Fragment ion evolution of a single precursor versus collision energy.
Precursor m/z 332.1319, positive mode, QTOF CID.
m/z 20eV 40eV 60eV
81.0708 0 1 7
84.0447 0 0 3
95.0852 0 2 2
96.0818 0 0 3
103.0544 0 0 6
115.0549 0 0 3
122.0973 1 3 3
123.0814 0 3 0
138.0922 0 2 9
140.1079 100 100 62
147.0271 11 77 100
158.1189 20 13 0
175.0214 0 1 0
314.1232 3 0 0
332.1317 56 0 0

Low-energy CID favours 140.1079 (C8H14NO+), whereas high-energy CID favours 147.0271 (C9H7S+).
So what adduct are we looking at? [M+H]+
Main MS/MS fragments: 158.1189 C8H16NO2+; 147.0271 C9H7S+; 140.1079 C8H14NO+
Based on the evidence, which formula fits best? C18H21NO3S
Compound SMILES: O=C(O)CCC1CCCCN1C(=O)Cc1csc2ccccc12
Name: 3-{1-[2-(1-benzothiophen-3-yl)acetyl]piperidin-2-yl}propanoic acid
